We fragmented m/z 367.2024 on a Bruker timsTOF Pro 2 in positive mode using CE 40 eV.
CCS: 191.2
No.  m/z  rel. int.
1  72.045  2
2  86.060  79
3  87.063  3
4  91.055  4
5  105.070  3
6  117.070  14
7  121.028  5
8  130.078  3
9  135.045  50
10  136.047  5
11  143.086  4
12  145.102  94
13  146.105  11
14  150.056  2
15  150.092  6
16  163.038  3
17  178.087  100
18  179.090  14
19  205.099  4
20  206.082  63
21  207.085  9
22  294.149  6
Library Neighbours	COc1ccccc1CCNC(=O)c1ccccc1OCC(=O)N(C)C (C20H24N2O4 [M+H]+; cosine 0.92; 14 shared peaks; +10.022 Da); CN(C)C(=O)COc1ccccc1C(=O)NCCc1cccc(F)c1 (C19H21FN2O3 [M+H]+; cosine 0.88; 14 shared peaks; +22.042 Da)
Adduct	[M+H]+
Candidate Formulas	C15H32ClN4O2P (0.0 ppm), C17H29F3N2OS (-0.4 ppm), C22H26N2O3 (+2.1 ppm), C20H31O4P (-2.4 ppm), C18H30F3O2P (+4.3 ppm); 52 CHNOPSFCl formulas within 10 ppm
Formula	C22H26N2O3
Groups	amide, benzene ring
Name	2-[(dimethylcarbamoyl)methoxy]-N-[(1,2,3,4-tetrahydronaphthalen-1-yl)methyl]benzamide
Smiles	CN(C)C(=O)COc1ccccc1C(=O)NCC1CCCc2ccccc21
